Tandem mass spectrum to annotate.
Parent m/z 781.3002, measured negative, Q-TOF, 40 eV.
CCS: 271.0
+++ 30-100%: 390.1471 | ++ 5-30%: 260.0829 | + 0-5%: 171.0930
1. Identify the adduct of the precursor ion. [2M-H]-
2. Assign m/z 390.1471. C22H20N3O4-
3. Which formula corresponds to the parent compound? C22H21N3O4
4. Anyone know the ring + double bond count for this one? 14
5. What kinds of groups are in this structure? carboxylic acid; amide; methoxy; benzene ring; pyrrolidine; pyrazole
6. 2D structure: COc1ccccc1-c1nn(-c2ccccc2)cc1C(=O)N1CCC(C(=O)O)C1
